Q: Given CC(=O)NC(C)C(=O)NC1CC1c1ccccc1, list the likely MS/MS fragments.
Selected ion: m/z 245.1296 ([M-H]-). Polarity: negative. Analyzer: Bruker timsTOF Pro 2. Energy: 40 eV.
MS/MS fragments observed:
strong (>30%): 203.1180 [C12H15N2O-]
medium (5-30%): 176.1066 [C11H14NO-] 158.0602 [C10H8NO-]
weak (<5%): 134.0712 112.0390 [C5H6NO2-] 160.0765 [C10H10NO-]
CCS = 163.6
